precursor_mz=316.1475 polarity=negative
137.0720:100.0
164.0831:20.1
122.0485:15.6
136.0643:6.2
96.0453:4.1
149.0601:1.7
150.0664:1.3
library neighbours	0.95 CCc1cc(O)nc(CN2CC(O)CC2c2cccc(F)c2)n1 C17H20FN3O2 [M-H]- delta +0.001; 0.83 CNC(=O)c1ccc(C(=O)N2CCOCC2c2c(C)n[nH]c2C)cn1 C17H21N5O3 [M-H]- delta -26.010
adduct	[M-H]-
formula	C17H20FN3O2
fragments	164.0831 C8H10N3O-, 137.0720 C7H9N2O-, 136.0643 C7H8N2O-, 122.0485 C6H6N2O-, 96.0453 C5H6NO-
smiles	c1cc(F)ccc1C1CC(O)CN1Cc1nc(O)cc(CC)n1
name	6-ethyl-2-{[2-(4-fluorophenyl)-4-hydroxypyrrolidin-1-yl]methyl}pyrimidin-4-ol
instrument	Bruker timsTOF Pro 2
collision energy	40 eV
ccs	177.8
